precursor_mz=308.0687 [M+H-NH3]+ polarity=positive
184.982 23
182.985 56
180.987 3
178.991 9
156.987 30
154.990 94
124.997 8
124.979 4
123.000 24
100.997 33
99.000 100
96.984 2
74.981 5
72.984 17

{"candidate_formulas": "C15H17ClN2O4 (+0.9 ppm), C8H17ClN8O2S (-1.2 ppm), C8H14ClFN8O3 (+5.6 ppm); 73 CHNOPSFCl formulas within 10 ppm", "formula": "C15H17ClN2O4", "precursor_ion": "C15H15ClNO4+", "smiles": "NC(=O)CC1CCCCN1C(=O)c1cc(Cl)c2c(c1)OCO2", "instrument": "Bruker timsTOF Pro 2", "collision_energy": "60 eV", "ccs": "166.8"}
